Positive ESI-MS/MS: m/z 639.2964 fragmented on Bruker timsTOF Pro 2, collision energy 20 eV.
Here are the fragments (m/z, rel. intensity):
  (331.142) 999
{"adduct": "[2M+Na]+", "formula": "C19H20N2O2", "fragments": "331.142 C19H20N2NaO2+"}
